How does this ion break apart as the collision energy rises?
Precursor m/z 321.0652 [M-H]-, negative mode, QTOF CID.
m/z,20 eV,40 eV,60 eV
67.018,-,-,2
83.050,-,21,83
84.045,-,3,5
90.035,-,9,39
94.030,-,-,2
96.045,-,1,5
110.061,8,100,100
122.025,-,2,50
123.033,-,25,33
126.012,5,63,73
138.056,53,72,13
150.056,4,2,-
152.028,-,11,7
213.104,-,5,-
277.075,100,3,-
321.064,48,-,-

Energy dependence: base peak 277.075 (C14H14ClN2O2-) at low CE -> 110.061 (C6H8NO-) at high CE.
Can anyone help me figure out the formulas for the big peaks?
277.075 C14H14ClN2O2-; 152.028 C8H7ClN-; 138.056 C7H8NO2-; 126.012 C6H5ClN-; 122.025 C6H4NO2-; 110.061 C6H8NO-; 90.035 C6H4N-
Which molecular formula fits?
C15H15ClN2O4
Best-matching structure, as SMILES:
O=C1C(NC(=O)C2(C(=O)O)CC2)CCN1c1ccccc1Cl
